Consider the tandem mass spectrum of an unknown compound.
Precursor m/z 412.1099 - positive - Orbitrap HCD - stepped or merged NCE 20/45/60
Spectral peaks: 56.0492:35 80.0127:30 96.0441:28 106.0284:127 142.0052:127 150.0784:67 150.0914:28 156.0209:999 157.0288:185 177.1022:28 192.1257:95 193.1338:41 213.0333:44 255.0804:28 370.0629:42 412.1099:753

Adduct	[M+H]+
Formula	C18H22ClN3O4S
Name	N-(3-CHLORO-4-METHOXYPHENYL)-1-OXO-2-(PROPAN-2-YL)-1H,2H,3H,4H,5H-PYRROLO[1,2-A][1,4]DIAZEPINE-8-SULFONAMIDE
Smiles	c1c(S(=O)(=O)Nc2ccc(OC)c(Cl)c2)cn2c1C(=O)N(C(C)C)CCC2
